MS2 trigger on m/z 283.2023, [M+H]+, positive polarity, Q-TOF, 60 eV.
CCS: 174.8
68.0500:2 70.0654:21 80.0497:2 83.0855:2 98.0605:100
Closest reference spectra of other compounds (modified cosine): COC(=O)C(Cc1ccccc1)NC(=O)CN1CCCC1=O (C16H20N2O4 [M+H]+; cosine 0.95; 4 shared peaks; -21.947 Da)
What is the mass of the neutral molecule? 282.1943
What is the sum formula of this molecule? C15H26N2O3
Structural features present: amide, lactam
Tentative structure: CCC(OC1CCCCC1)C(=O)NC1CC(=O)N(C)C1
